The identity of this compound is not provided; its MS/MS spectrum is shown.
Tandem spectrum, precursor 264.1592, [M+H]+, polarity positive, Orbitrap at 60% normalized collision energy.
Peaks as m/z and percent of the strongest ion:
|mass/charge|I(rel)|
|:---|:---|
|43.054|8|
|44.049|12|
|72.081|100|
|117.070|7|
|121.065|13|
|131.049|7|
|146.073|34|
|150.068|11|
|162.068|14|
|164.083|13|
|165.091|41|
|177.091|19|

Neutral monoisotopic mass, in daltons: 263.1521. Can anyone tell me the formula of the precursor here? C15H22NO3+. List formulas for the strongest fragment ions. 177.091 C11H13O2+, 165.091 C10H13O2+, 164.083 C10H12O2+, 162.068 C10H10O2+, 146.073 C10H10O+, 121.065 C8H9O+, 72.081 C4H10N+, 44.049 C2H6N+. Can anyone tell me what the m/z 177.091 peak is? C11H13O2+. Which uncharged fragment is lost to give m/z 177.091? C4H9NO. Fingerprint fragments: 121.065 = methoxybenzyl. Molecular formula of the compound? C15H21NO3. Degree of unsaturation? 6. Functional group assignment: lactam; methoxy; benzene ring. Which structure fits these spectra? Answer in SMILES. CCCN1CCc2cc(OC)c(OC)cc2CC1=O.
